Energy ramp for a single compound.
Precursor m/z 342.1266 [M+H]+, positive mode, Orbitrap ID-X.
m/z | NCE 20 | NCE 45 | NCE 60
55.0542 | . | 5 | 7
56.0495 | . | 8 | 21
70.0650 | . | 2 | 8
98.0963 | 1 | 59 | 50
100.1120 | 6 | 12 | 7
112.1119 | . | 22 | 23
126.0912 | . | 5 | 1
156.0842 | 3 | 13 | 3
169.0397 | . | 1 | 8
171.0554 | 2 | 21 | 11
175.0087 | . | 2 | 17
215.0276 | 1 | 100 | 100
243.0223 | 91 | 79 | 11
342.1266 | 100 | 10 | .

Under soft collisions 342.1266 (C18H20N3O2S+) leads; under hard collisions 215.0276 (C11H7N2OS+) leads.
Fragments	243.0223 C12H7N2O2S+; 215.0276 C11H7N2OS+; 171.0554 C10H7N2O+; 156.0842 C8H14NS+; 112.1119 C7H14N+; 100.1120 C6H14N+; 98.0963 C6H12N+; 56.0495 C3H6N+
Formula	C18H19N3O2S
Smiles	CC1CCN(C(=O)CSc2ncnc3c2oc2ccccc23)CC1
